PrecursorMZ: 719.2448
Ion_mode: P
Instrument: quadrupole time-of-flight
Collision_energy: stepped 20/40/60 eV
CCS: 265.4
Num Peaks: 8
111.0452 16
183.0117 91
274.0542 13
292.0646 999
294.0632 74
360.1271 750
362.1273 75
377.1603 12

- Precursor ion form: [2M+H]+
- Neutral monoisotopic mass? 359.1191
- Composition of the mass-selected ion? C38H43N2O8S2+
- Give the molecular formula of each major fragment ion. 360.1271 C19H22NO4S+; 292.0646 C14H14NO4S+; 183.0117 C8H7O3S+
- Give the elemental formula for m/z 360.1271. C19H22NO4S+
- From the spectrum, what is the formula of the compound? C19H21NO4S
- SMILES: CS(=O)(=O)c1cccc(C(=O)Nc2cccc(OC3CCCC3)c2)c1
